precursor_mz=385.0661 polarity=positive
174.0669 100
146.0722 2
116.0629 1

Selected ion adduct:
[M+H]+
Neutral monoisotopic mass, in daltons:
384.0586
Suggest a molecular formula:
C18H17BrN4O
Formula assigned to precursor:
C18H18BrN4O+
Which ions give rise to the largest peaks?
174.0669 C9H8N3O+
Ring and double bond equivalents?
12
Compound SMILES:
Cc1cc(C)n2ncc(C(=O)NC3CC3c3ccc(Br)cc3)c2n1
Instrument:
Bruker timsTOF Pro 2
CE:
40 eV
CCS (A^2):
186.2
